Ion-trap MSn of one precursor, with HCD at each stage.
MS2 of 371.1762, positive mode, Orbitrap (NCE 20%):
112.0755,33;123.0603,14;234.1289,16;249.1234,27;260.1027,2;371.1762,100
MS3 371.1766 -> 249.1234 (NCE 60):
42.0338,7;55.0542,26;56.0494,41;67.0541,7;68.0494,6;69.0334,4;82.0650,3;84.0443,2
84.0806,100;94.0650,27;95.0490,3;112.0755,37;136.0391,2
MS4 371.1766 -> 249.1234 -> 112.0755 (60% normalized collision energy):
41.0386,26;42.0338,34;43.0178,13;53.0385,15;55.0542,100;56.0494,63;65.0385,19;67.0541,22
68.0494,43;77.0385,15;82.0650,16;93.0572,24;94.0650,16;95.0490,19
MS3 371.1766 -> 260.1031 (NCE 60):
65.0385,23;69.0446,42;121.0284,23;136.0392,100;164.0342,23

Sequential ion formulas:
C21H24FN2O3+ -(C8H7F)-> C13H17N2O3+ -(C7H7NO2)-> C6H10NO+
Question: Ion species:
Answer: [M+H]+
Question: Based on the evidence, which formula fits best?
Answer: C21H23FN2O3
Question: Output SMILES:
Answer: CC(c1ccccc1F)N1CCC(C(=O)Nc2ccc3c(c2)OCO3)CC1
